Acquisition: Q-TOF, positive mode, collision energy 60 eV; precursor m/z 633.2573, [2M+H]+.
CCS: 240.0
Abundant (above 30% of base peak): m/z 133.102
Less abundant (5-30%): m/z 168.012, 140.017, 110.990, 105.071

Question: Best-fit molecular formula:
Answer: C17H20N2O2S
Question: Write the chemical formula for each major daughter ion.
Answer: 168.012 C7H6NO2S+, 140.017 C6H6NOS+, 133.102 C10H13+, 110.990 C5H3OS+, 105.071 C8H9+
Question: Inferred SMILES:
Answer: c1ccc(C(=O)NCC(=O)NC(C)c2ccc(CC)cc2)s1
